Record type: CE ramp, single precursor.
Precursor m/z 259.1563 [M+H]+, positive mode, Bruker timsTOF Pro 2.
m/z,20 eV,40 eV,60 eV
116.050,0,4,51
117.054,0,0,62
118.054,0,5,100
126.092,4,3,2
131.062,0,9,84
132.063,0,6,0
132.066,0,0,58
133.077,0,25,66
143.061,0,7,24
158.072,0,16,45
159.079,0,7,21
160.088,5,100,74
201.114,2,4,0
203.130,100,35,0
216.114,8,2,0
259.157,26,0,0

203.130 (C11H15N4+) rules the low-energy spectrum, and 118.054 (C7H6N2+) rules the high-energy one.
1. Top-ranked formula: C14H18N4O
2. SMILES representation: CCC(=O)N1CCN(c2cccc3[nH]ncc23)CC1
